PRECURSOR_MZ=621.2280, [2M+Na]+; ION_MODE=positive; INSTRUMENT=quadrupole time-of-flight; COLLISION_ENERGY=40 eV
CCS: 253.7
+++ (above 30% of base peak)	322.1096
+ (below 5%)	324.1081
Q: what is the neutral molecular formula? C14H21NO4S.
